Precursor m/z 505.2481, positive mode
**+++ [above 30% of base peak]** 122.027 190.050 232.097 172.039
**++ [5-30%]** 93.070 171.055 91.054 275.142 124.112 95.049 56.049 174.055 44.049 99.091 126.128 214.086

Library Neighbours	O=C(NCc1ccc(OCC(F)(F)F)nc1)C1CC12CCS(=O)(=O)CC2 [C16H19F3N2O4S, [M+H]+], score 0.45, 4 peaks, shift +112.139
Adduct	[M+H]+
Neutral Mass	504.2406
Candidate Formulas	C25H36N4O5S (+0.4 ppm), C29H36F3O2P (+0.6 ppm), C28H33ClN6O (+0.8 ppm), C15H34F6N8O2S (-4.2 ppm); 121 CHNOPSFCl formulas within 5 ppm
Formula	C25H36N4O5S
Precursor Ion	C25H37N4O5S+
Fragments	172.039 C10H6NO2+; 122.027 C3H8NO2S+; 93.070 C7H9+
Groups	amide; alcohol; tertiary amine; sulfonamide; benzene ring; pyridine; piperidine
Smiles	CC(C)n1c(=O)c(C(=O)NC2CC3CCC(C2)N3CC(O)CN(C)S(C)(=O)=O)cc2ccccc21
Name	Velusetrag
Instrument	Orbitrap ID-X
Collision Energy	NCE 60%
